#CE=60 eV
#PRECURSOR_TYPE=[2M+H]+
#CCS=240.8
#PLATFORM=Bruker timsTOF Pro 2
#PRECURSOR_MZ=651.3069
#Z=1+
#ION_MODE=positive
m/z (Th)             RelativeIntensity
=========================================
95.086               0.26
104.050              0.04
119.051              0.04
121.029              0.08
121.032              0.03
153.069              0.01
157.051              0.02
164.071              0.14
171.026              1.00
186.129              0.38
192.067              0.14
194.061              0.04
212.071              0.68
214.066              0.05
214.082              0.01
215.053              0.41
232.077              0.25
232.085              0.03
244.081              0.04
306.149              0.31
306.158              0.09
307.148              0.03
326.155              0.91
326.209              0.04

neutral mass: 325.1489
formula: C17H21F2NO3
fragments: 306.149 C17H21FNO3+, 232.077 C10H12F2NO3+, 212.071 C10H11FNO3+, 171.026 C8H5F2O2+, 95.086 C7H11+
rdbe: 7
smiles: C1CCCCC12CN(C(=O)c1ccccc1OC(F)F)CCO2
